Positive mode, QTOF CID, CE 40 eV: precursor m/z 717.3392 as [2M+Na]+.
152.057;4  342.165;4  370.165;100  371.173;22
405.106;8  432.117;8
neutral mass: 347.1758
formula: C17H22FN5O2
fragments: 370.165 C17H22FN5NaO2+
rdbe: 9
smiles: CN(Cc1ccccc1F)C(=O)CN1CCC(O)(Cn2ccnn2)C1
